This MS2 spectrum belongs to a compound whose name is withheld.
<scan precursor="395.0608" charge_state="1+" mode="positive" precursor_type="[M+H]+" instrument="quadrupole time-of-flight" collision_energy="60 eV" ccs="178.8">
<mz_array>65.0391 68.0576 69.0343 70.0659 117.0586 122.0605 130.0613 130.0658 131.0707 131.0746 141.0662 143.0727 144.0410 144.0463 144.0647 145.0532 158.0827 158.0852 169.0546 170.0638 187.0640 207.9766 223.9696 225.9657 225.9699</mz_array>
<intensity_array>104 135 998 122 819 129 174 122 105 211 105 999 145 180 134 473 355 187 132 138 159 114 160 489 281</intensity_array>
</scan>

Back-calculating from [M+H]+, 395.0608 - 1.0073 yields a neutral mass of 394.0535 Da.
The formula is C17H19BrN2O4 (+1.8 ppm, RDBE 9).
Fragments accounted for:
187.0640 C11H9NO2+, loss of C6H11BrNO2
158.0852 C10H10N2+, loss of C7H10BrO4
158.0827 C7H12NO3+, loss of C10H8BrNO
145.0532 C9H7NO+, loss of C8H13BrNO3
144.0463 C9H6NO+, loss of C8H14BrNO3
143.0727 C10H9N+, loss of C7H11BrNO4
131.0746 C9H9N+, loss of C8H11BrNO4
117.0586 C8H7N+, loss of C9H13BrNO4
69.0343 C4H5O+, loss of C13H15BrN2O3
Substructures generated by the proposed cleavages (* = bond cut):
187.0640 *c1ccc2[nH]cc(CC(*)C(=O)O)c2c1
131.0746 *Cc1c[nH]c2ccc(*)cc12
117.0586 *c1ccc2[nH]cc(*)c2c1
69.0343 *C1CCOC1
With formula C17H19BrN2O4, the structure that explains the spectrum is O=C(CC1CCOC1)NC(Cc1c[nH]c2ccc(Br)cc12)C(=O)O.
Stereoisomers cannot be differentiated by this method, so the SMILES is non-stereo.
